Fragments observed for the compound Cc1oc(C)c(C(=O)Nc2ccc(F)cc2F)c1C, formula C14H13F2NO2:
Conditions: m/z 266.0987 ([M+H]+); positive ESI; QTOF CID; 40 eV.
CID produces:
67.0543	129
93.0694	69
95.0491	210
101.0200	172
109.0652	181
111.0808	183
128.0312	842
137.0603	999
Collision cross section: 155.6
